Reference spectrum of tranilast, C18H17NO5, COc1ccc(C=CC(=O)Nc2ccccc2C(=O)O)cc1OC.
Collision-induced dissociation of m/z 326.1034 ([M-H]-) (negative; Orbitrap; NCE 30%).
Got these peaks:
41.9983/4, 92.0503/13, 116.0504/3, 123.0450/4, 144.0453/29, 148.0401/2, 238.0867/14, 239.0945/9, 251.0580/6, 252.0656/8, 254.1179/13, 266.0812/100, 267.0892/11, 282.1125/67, 326.1021/10
